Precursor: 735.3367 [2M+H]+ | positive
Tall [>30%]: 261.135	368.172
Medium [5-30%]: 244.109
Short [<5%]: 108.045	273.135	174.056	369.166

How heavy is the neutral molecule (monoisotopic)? 367.1644
Identify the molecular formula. C19H21N5O3
Annotated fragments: 368.172 C19H22N5O3+, 261.135 C13H17N4O2+, 244.109 C13H14N3O2+
Compound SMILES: Cc1c(C(=O)NCc2ccc(O)nc2)nnn1-c1ccc(OC(C)C)cc1
MS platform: Bruker timsTOF Pro 2
CE: 40 eV
CCS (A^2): 292.4
